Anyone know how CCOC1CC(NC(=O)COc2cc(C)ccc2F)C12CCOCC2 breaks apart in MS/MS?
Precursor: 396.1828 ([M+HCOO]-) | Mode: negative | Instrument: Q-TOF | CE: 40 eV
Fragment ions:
  (105.0340,4%) "C7H5O-"
  (124.0547,4%)
  (125.0408,100%) "C7H6FO-"
  (134.0586,5%)
  (145.0532,14%) "C9H7NO-"
  (149.0225,3%)
  (198.1281,8%)
  (208.1088,2%) "C12H16O3-"
  (256.1357,21%)
  (302.1772,4%)
